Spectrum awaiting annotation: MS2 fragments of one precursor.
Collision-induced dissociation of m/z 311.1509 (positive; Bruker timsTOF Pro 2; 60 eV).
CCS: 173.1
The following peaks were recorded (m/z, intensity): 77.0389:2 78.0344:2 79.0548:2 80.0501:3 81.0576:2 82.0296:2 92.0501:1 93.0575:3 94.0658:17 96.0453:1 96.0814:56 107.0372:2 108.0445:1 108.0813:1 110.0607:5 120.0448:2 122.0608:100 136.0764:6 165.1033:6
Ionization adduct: [M+H]+
From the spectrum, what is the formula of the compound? C17H18N4O2
Please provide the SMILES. O=c1[nH]c(CN2CCC(c3ncco3)CC2)nc2ccccc12
Chemical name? 2-{[4-(1,3-oxazol-2-yl)piperidin-1-yl]methyl}-3,4-dihydroquinazolin-4-one
